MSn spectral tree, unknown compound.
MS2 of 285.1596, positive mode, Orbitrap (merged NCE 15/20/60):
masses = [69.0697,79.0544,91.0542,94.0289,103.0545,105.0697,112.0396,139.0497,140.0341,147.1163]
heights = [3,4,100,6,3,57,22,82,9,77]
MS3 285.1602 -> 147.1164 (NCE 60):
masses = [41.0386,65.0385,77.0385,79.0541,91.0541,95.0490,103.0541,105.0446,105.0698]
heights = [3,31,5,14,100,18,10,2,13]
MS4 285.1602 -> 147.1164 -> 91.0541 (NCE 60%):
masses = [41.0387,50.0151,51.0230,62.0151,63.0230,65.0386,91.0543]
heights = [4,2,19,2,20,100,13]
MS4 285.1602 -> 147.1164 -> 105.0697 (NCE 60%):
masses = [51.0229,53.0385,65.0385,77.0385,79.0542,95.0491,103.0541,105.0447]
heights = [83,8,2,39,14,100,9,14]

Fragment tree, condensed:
C17H21N2O2+ -(C6H6N2O2)-> C11H15+ -(C4H8)-> C7H7+
C17H21N2O2+ -(C6H6N2O2)-> C11H15+ -(C3H6)-> C8H9+
Adduct: [M+H]+
Formula: C17H20N2O2
Smiles: CC(C)(C)C(NC(=O)c1cccc(=O)[nH]1)c1ccccc1
Name: N-(2,2-dimethyl-1-phenylpropyl)-6-oxo-1,6-dihydropyridine-2-carboxamide
